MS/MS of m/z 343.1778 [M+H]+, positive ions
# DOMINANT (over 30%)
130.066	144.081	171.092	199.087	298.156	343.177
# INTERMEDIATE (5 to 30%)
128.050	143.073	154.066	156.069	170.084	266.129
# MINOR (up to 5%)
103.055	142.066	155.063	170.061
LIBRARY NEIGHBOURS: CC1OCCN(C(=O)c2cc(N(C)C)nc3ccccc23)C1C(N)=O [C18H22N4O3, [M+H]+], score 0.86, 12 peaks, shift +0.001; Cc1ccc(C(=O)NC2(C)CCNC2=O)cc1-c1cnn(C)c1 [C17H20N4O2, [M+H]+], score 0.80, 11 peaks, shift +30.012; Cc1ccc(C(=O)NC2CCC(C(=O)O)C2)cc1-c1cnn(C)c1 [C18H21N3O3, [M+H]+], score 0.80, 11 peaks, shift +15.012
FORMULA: C18H22N4O3
FRAGMENTS: 298.156 C17H20N3O2+; 199.087 C12H11N2O+; 171.092 C11H11N2+; 170.084 C11H10N2+; 130.066 C9H8N+
SMILES: COC1CC(C(N)=O)N(C(=O)c2cc(N(C)C)nc3ccccc23)C1
NAME: (2S,4S)-1-[2-(dimethylamino)quinoline-4-carbonyl]-4-methoxypyrrolidine-2-carboxamide
INSTRUMENT: Bruker timsTOF Pro 2
COLLISION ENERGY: stepped 20/40/60 eV
